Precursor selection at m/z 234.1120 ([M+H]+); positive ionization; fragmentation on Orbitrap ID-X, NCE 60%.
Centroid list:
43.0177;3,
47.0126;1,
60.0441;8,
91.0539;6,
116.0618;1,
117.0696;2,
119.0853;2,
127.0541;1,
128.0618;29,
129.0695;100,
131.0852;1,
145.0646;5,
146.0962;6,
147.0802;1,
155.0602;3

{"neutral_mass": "233.1052", "precursor_ion": "C13H16NO3+", "fragments": "129.0695 C10H9+; 128.0618 C10H8+; 60.0441 C2H6NO+", "diagnostic_ions": "91.0539 = benzyl/tropylium", "formula": "C13H15NO3", "rdbe": "7", "class": "Benzenoids > Naphthalenes", "groups": "carboxylic acid, amide, benzene ring", "smiles": "CC(=O)NC1(C(=O)O)CCCc2ccccc21", "name": "1-acetamido-1,2,3,4-tetrahydronaphthalene-1-carboxylic acid"}
